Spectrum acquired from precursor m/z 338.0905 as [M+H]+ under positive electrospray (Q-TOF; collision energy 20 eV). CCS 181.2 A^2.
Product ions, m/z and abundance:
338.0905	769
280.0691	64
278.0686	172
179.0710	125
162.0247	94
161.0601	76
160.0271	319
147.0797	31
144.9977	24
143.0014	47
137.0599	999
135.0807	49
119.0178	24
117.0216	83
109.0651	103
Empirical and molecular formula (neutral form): C15H16ClN3O4. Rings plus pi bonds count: 9. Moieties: carboxylic acid; amide; methoxy; benzene ring; pyrazole; aryl chloride. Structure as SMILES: COc1cccc(C(CC(=O)O)NC(=O)c2c(Cl)cnn2C)c1.
